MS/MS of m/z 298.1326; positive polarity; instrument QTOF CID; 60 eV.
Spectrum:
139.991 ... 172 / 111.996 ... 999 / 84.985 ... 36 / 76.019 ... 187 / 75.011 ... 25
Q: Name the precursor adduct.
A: [M+H]+
Q: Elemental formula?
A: C14H20ClN3O2
Q: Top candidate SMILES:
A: C1(C)CN(C(=O)c2cncc(Cl)c2)CC(C)N1CCO
